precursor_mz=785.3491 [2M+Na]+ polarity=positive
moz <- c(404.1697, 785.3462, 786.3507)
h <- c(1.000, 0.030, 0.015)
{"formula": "C20H23N5O3", "precursor_ion": "C40H46N10NaO6+", "instrument": "Bruker timsTOF Pro 2", "collision_energy": "20/40/60 eV combined", "ccs": "280.4"}
